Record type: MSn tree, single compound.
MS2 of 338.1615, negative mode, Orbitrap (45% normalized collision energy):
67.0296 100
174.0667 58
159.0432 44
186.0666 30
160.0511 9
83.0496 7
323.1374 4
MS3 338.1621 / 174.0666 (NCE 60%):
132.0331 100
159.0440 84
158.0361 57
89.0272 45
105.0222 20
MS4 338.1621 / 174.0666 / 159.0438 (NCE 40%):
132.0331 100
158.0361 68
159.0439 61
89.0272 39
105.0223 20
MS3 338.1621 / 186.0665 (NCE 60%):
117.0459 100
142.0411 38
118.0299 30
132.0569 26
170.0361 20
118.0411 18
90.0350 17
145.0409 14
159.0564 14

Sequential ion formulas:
C18H20N5O2-, minus C9H12N2O gives C9H8N3O-, minus CH3 gives C8H5N3O-
C18H20N5O2-, minus C8H12N2O gives C10H8N3O-
{"adduct": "[M-H]-", "formula": "C18H21N5O2", "smiles": "COc1cccc2c(NC3CC(Cn4ccnc4)CC3O)ncnc12"}
